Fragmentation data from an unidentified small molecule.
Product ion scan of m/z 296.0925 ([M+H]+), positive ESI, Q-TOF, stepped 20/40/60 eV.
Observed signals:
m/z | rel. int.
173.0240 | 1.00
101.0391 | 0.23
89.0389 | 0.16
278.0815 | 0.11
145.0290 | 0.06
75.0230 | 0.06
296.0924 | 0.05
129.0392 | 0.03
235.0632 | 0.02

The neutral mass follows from [M+H]+ as 296.0925 - 1.0073 = 295.0852 Da.
Tolerance 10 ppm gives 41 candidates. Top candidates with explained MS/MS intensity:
C10H13N7O2S +0.3 ppm, 100%
C14H14FNO5 -1.3 ppm, 98%
C17H13NO4 +2.6 ppm, 98%
C10H10FN7O3 +7.8 ppm, 100%
Equal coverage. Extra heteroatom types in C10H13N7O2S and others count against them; C17H13NO4 stands (+2.6 ppm, RDBE 12).
Reading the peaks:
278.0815 C17H12NO3+, loss of water (H2O)
173.0240 C10H5O3+, loss of C7H9NO
145.0290 C9H5O2+, loss of C8H9NO2
101.0391 C8H5+, loss of C9H9NO4
89.0389 C7H5+, loss of C10H9NO4
75.0230 C6H3+, loss of C11H11NO4
The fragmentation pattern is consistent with COc1cccc(NC(=O)c2cc3ccccc3oc2=O)c1, formula C17H13NO4.
